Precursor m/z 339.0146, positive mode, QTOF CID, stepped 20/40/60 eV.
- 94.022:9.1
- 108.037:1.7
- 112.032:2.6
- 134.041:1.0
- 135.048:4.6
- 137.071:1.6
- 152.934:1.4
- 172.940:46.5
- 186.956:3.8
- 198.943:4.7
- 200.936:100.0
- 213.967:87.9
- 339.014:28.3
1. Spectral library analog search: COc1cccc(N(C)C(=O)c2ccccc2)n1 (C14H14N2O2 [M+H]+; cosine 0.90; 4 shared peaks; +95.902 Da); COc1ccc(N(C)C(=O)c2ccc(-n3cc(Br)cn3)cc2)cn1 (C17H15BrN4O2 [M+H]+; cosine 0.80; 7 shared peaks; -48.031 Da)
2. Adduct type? [M+H]+
3. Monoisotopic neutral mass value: 338.0066
4. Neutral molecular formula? C14H12BrFN2O2
5. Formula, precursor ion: C14H13BrFN2O2+
6. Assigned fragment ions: 213.967 C8H6BrFN+, 200.936 C7H3BrFO+, 198.943 C7H3BrFN+, 172.940 C6H3BrF+, 135.048 C8H6FN+, 94.022 C6H3F+
7. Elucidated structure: c1ccc(OC)c(N(C)C(=O)c2cc(F)ccc2Br)n1
8. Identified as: 2-bromo-5-fluoro-N-(3-methoxypyridin-2-yl)-N-methylbenzamide
